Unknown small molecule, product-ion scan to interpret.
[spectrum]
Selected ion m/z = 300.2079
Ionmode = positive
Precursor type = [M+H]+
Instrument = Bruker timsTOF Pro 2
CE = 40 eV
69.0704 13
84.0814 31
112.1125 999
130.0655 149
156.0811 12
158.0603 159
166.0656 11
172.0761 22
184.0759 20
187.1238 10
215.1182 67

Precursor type [M+H]+; M(neutral) = 300.2079 - 1.0073 = 299.2006 Da.
Candidate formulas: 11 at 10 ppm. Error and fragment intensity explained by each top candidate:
C18H25N3O +2.9 ppm, 97%
C8H23F2N9O +4.2 ppm, 86%
C11H22FN9 +8.0 ppm, 69%
Top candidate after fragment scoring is C18H25N3O at +2.9 ppm with RDBE 8.
Fragment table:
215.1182 C13H15N2O+, loss of piperidine (C5H11N)
158.0603 C10H8NO+, loss of C8H18N2
130.0655 C9H8N+, loss of C9H18N2O
112.1125 C7H14N+, loss of C11H12N2O
84.0814 C5H10N+, loss of C13H16N2O; tetrahydropyridinium (piperidine type)
This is 4-({methyl[2-(piperidin-1-yl)ethyl]amino}methyl)-1,2-dihydroquinolin-2-one (C18H25N3O): CN(CCN1CCCCC1)Cc1cc(=O)[nH]c2ccccc12
